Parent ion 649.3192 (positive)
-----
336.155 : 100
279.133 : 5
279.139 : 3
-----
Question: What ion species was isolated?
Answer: [2M+Na]+
Question: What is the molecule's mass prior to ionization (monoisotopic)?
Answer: 313.1651
Question: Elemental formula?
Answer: C15H19N7O
Question: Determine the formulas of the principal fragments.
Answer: 336.155 C15H19N7NaO+
Question: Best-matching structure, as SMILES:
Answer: Cc1nnc(CC2CCC(Nc3nccn4c(C)nnc34)C2)o1
Question: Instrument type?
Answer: Bruker timsTOF Pro 2
Question: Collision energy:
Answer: 60 eV
Question: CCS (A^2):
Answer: 247.9
